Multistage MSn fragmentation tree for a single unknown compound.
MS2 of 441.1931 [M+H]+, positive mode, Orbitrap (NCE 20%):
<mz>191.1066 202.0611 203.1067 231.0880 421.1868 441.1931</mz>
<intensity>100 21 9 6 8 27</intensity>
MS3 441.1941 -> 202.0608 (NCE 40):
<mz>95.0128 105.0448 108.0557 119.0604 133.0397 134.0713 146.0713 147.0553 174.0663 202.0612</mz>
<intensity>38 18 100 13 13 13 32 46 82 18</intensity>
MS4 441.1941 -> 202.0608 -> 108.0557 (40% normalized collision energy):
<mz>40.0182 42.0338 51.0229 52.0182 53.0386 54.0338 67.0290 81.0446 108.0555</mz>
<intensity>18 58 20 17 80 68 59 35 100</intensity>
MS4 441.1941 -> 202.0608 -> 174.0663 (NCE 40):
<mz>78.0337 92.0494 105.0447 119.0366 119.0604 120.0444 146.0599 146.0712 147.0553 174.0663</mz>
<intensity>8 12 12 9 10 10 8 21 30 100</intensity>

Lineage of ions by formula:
C23H26FN4O4+ -(C13H18FNO2)-> C10H8N3O2+ -(CO)-> C9H8N3O+
- Top-ranked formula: C23H25FN4O4
- Elucidated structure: COc1cc(OC)cc(C2(F)CCN(C(=O)c3ccc(=O)n(-c4cnn(C)c4)c3)CC2)c1
